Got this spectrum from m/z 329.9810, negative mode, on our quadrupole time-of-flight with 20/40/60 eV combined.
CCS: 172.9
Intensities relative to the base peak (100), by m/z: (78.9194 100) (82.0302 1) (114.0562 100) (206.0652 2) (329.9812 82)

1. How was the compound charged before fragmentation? [M-H]-
2. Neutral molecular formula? C12H14BrNO3S
3. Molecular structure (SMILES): O=C(O)C1CCN(C(=O)CCc2cc(Br)cs2)C1
